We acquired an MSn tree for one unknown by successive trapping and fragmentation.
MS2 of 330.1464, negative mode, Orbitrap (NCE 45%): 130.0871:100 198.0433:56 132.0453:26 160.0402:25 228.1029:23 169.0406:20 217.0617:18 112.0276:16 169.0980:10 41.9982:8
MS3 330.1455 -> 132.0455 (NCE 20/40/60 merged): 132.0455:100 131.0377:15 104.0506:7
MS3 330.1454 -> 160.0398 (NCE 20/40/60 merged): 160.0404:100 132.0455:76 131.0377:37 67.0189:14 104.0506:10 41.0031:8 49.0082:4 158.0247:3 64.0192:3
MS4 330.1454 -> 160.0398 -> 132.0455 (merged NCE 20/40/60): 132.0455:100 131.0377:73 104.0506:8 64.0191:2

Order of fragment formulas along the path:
C17H20N3O4- -(C9H14N2O3)-> C8H6NO-
C17H20N3O4- -(C8H14N2O2)-> C9H6NO2- -(CO)-> C8H6NO-
{"adduct": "[M-H]-", "formula": "C17H21N3O4", "smiles": "CNC(=O)C(CC(C)C)NC(=O)c1ccc(-c2ccco2)[nH]c1=O"}
